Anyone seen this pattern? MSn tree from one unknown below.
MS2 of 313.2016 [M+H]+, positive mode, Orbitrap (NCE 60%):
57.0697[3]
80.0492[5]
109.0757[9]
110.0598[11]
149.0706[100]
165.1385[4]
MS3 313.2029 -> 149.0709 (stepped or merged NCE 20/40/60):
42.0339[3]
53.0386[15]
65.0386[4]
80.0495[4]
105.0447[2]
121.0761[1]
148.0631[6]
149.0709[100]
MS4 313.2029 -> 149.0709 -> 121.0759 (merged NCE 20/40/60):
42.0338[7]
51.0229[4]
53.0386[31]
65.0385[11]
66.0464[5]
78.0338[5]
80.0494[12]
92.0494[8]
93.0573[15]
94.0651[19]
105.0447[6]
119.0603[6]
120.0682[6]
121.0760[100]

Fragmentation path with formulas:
C18H25N4O+ -(C10H16N2)-> C8H9N2O+ -(CO)-> C7H9N2+
FORMULA	C18H24N4O
SMILES	Cc1cc(NC(=O)N(Cc2ccccn2)CC(C)C)cc(C)n1
